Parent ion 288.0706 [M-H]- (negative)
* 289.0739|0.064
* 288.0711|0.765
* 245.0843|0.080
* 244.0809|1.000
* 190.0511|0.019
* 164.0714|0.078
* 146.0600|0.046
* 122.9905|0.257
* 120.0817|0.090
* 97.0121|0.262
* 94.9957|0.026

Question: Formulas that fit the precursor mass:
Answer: C15H13ClFN3 (-1.1 ppm), C15H15NO3S (+2.1 ppm), C13H17F2NS2 (+2.9 ppm); 36 CHNOPSFCl formulas within 10 ppm
Question: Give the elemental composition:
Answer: C15H15NO3S
Question: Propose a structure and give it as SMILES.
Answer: c1(NC(=O)Cc2ccsc2)cc(C(=O)O)c(C)cc1C
Question: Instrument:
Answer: Bruker timsTOF Pro 2
Question: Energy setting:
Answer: stepped 20/40/60 eV
